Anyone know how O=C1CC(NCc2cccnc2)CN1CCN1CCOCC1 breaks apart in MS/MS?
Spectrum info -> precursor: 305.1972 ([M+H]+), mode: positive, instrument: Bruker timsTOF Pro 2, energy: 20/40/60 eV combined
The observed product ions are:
strong (>30%): 110.0603 218.1284 305.1973
medium (5-30%): 82.0649 92.0499 133.0769 176.1193
weak (<5%): 93.0592 106.0641 114.0910 147.0936 159.0907
CCS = 166.0
